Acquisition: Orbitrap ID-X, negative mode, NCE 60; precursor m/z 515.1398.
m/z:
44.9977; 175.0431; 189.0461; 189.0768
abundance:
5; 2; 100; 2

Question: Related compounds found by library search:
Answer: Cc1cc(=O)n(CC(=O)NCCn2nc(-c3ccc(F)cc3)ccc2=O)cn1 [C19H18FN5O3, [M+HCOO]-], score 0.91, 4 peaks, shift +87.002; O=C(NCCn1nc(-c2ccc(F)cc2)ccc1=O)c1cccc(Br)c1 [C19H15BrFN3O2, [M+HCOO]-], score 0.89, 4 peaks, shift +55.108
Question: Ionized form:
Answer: [M+HCOO]-
Question: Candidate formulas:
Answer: C26H19F5N2O (-0.3 ppm), C13H29F2N4O8PS (+0.9 ppm), C23H23FN4O4S (-1.7 ppm), C13H32FN4O7PS2 (-3.8 ppm); 182 CHNOPSFCl formulas within 5 ppm
Question: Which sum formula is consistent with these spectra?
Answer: C23H23FN4O4S
Question: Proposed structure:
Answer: n1(CCNC(=O)c2ccc(S(=O)(=O)N3CCCC3)cc2)nc(-c2ccc(F)cc2)ccc1=O
